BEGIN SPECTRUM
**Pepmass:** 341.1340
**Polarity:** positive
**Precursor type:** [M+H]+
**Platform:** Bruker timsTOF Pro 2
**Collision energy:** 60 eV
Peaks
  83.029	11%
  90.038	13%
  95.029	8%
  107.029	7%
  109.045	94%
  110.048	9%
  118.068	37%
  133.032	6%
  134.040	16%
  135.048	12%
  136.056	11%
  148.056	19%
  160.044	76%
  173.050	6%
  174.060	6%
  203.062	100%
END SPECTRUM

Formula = C16H21FN2O3S
Smiles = O=C(Cc1ccc(F)cc1)NC(CO)C(=O)N1CCCSCC1
